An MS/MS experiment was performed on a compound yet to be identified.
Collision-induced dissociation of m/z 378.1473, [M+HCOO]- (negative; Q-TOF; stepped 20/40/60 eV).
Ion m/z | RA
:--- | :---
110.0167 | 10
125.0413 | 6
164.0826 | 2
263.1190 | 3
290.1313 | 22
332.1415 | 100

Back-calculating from [M+HCOO]-, 378.1473 - 44.9982 yields a neutral mass of 333.1491 Da.
Elemental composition C17H20FN3O3 (+0.7 ppm, RDBE 9), picked from 46 formulas within 10 ppm.
Taking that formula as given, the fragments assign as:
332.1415 C17H19FN3O3-, loss of formic acid from the adduct (CH2O2)
290.1313 C15H17FN3O2-, loss of C3H4O3
125.0413 C7H6FO-, loss of C11H15N3O4
Annotation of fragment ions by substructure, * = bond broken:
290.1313 *c1nnc(CC2CCC(NC(=O)c3ccc(F)c(*)c3)C2)o1
125.0413 *c1ccc(F)c(OC)c1
Conclusion: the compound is COc1cc(C(=O)NC2CCC(Cc3nnc(C)o3)C2)ccc1F, formula C17H20FN3O3.
